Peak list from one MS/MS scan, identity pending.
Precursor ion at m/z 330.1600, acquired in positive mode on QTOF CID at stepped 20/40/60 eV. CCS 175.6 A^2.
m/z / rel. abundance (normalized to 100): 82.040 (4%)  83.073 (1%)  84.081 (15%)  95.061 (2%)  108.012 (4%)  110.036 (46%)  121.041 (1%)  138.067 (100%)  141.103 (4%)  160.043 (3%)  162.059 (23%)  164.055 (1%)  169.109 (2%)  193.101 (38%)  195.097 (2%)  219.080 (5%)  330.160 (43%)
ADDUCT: [M+H]+
NEUTRAL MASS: 329.1522
PRECURSOR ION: C13H24N5O3S+
DIAGNOSTIC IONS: 84.081 = tetrahydropyridinium (piperidine type)
FORMULA: C13H23N5O3S
GROUPS: sulfonamide; urea; piperidine; pyrazole
SMILES: CCn1cc(NC(=O)N(C)C2CCN(S(C)(=O)=O)CC2)cn1
